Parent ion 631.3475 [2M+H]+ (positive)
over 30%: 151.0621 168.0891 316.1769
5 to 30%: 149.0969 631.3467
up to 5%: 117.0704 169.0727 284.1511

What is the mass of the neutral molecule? 315.1695. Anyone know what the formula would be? C16H21N5O2. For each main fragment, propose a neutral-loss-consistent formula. 316.1769 C16H22N5O2+, 284.1511 C15H18N5O+, 168.0891 C6H10N5O+, 151.0621 C6H7N4O+, 149.0969 C10H13O+. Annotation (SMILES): COCC(C)(NC(=O)c1nc2n(n1)CCCN2)c1ccccc1. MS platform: Bruker timsTOF Pro 2. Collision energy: 20/40/60 eV combined. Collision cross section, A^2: 258.6.
